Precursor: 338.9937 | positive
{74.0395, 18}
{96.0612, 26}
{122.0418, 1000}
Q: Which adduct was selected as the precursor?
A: [M+H]+
Q: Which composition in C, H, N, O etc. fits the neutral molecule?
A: C11H10BrF3N2O2
Q: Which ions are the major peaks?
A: 122.0418 C4H6F2NO+
Q: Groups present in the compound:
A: amide; benzene ring; aryl fluoride; aryl bromide
Q: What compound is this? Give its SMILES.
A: O=C(Nc1cc(Br)ccc1F)C(=O)N(C)CC(F)F
Q: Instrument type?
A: Bruker timsTOF Pro 2
Q: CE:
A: 20 eV
Q: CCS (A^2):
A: 160.4
